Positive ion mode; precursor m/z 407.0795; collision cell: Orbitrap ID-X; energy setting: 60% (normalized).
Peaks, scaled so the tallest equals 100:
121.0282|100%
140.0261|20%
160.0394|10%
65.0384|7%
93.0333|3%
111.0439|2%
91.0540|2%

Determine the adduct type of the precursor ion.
[M+H]+
Identify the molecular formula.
C22H15ClN2O4
Any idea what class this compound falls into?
Anilides
What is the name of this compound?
CPPHA
Q: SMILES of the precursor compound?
O=C(Nc1ccc(Cl)cc1CN1C(=O)c2ccccc2C1=O)c1ccccc1O
